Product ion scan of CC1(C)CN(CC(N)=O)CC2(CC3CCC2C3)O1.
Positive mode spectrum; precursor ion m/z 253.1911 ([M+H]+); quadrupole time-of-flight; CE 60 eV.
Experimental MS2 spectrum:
79.055 100
77.039 88
108.081 37
91.055 35
84.081 23
106.066 22
148.112 19
105.071 10
